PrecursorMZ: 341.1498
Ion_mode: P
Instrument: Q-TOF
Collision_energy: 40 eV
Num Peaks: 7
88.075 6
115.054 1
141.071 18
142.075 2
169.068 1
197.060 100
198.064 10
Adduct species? [M+H]+. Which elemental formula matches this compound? C19H20N2O4. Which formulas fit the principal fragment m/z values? 197.060 C13H9O2+, 141.071 C11H9+, 88.075 C4H10NO+. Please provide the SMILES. c1ccccc1Oc1ccc(C(=O)NCC(=O)N2CCOCC2)cc1.
